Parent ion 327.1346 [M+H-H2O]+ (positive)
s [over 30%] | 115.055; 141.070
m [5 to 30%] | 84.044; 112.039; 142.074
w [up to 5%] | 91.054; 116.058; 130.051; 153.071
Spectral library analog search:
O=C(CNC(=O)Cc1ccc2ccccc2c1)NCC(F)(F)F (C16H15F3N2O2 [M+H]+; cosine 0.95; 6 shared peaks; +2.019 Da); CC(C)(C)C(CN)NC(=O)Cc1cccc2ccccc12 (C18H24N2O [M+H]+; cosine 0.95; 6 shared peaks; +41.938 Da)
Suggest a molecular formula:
C18H20N2O5
What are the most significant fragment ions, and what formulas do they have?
153.071 C12H9+; 141.070 C11H9+; 130.051 C5H8NO3+; 112.039 C5H6NO2+; 84.044 C4H6NO+
Give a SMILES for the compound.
CC(O)(CNC(=O)CNC(=O)Cc1cccc2ccccc12)C(=O)O
Name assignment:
2-hydroxy-2-methyl-3-{2-[2-(naphthalen-1-yl)acetamido]acetamido}propanoic acid
Instrument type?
Bruker timsTOF Pro 2
Which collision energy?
60 eV
CCS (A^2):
173.7
